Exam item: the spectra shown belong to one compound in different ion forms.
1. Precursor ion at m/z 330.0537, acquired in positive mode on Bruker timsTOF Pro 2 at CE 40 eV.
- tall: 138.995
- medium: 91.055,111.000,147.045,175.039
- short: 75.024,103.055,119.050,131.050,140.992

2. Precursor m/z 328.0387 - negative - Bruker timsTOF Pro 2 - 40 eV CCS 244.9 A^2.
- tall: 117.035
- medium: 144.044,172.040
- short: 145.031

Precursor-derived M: 329.0464 from 330.0537 as [M+H]+, 329.0460 from 328.0387 as [M-H]-.
- Molecular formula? C17H12ClNO4
- Determine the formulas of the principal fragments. from the [M-H]- precursor, 172.040 C10H6NO2-; 144.044 C9H6NO-; 117.035 C8H5O-
- Structure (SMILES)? C(NC(=O)c1ccccc1Cl)c1c(C(=O)O)oc2ccccc12
